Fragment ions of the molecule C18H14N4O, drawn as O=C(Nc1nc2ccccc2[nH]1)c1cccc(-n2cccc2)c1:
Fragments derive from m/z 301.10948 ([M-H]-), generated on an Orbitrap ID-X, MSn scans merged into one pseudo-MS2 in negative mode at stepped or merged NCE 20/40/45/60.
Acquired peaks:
strong (>30%): 158.03594 301.10855
medium (5-30%): 41.99832
